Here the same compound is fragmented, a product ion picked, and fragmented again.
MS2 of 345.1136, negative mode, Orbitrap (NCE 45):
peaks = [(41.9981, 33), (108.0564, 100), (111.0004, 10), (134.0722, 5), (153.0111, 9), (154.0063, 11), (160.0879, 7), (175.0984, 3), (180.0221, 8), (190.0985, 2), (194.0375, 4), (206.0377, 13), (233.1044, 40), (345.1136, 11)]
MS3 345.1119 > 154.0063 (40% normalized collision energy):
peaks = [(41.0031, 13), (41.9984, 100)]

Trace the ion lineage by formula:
C17H18ClN4O2- -(C10H13N3O)-> C7H5ClNO-
- Give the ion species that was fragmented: [M-H]-
- Candidate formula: C17H19ClN4O2
- Top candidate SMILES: Cc1nccc(NC2COCCC2NC(=O)c2ccc(Cl)cc2)n1
